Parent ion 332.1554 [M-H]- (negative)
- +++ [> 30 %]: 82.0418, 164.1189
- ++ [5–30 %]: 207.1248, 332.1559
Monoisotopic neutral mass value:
333.1623
Which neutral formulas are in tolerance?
C16H23N5OS (+1.0 ppm), C13H24FN5O2S (-2.4 ppm), C10H25F2N5O3S (-5.8 ppm), C18H21F2N3O (-7.8 ppm), C13H24ClF4N3 (+9.6 ppm); 34 CHNOPSFCl formulas within 10 ppm
Provide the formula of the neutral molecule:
C16H23N5OS
Loss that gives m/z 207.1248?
C6H7NS
Q: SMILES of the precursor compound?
Cc1cnc(CCNC(=O)Nc2ccnn2C2CCCCC2)s1
Which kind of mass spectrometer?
Bruker timsTOF Pro 2
Energy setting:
stepped 20/40/60 eV
CCS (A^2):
185.7
